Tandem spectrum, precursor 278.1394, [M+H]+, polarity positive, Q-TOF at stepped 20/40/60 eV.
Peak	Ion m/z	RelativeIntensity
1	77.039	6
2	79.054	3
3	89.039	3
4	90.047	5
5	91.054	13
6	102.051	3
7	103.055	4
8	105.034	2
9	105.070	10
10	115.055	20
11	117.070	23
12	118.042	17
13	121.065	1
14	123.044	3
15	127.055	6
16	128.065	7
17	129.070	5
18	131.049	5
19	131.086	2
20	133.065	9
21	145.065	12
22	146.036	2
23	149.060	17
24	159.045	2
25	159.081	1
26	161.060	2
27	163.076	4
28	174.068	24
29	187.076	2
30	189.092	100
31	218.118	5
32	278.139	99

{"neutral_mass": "277.1314", "formula": "C15H19NO4", "fragments": "189.092 C12H13O2+, 174.068 C11H10O2+, 118.042 C8H6O+, 117.070 C9H9+, 115.055 C9H7+", "smiles": "O=C(O)CCN1CCCC1c1cccc2c1OCCO2"}
